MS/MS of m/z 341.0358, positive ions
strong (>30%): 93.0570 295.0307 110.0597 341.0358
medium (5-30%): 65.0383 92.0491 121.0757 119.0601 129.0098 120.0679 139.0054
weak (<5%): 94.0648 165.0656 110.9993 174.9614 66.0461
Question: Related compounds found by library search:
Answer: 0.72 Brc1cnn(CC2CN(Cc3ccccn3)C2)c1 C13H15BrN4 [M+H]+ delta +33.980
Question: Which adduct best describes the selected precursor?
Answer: [M+H]+
Question: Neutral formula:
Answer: C14H13ClN2O4S
Question: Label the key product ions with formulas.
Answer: 295.0307 C13H12ClN2O2S+, 121.0757 C7H9N2+, 119.0601 C7H7N2+, 93.0570 C6H7N+, 92.0491 C6H6N+
Question: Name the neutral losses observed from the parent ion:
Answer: CH2O2 (formic acid (or H2O + CO)) to 295.0307
Question: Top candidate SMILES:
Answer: c1ccnc(CN(CC(=O)O)S(=O)(=O)c2cccc(Cl)c2)c1
Question: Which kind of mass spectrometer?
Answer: Orbitrap ID-X
Question: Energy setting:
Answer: NCE 20/30/60 merged
